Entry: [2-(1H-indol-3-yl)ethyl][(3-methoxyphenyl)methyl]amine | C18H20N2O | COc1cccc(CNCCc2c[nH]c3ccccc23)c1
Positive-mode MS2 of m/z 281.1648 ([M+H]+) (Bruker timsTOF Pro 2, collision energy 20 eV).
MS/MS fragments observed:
[121.0650,38];[132.0811,7];[144.0812,100];[150.0917,39];[264.1386,7];[281.1648,6]
Ion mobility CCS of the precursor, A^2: 167.6
